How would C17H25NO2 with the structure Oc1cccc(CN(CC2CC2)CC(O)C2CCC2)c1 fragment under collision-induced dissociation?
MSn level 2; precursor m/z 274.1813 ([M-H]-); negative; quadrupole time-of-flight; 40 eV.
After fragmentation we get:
# m/z,Abundance
106.0421,1.00
107.0498,0.22
118.0292,0.12
132.0454,0.02
134.0595,0.10
145.0634,0.02
174.0920,0.07
176.1071,0.14
190.1257,0.04
274.1808,0.09
CCS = 176.5
